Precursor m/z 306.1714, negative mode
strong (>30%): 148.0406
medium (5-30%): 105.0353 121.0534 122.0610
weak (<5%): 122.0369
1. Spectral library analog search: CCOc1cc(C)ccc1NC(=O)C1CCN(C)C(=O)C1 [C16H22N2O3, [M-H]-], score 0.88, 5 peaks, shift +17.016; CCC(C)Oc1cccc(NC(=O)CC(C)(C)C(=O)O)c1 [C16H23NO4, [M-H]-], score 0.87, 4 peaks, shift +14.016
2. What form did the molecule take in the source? [M-H]-
3. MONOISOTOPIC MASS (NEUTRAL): 307.1784
4. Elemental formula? C17H25NO4
5. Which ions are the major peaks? 148.0406 C8H6NO2-; 122.0610 C7H8NO-; 121.0534 C7H7NO-; 105.0353 C7H5O-
6. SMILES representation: CCOc1cc(NC(=O)CC(CC)(CC)C(=O)O)ccc1C
7. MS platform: Bruker timsTOF Pro 2
8. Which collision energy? 60 eV
9. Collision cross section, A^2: 181.2
